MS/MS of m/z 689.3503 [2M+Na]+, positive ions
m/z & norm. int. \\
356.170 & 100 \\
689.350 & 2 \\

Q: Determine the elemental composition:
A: C16H23N5O3
Q: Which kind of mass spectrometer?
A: Bruker timsTOF Pro 2
Q: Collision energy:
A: 20 eV
Q: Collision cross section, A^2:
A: 265.3
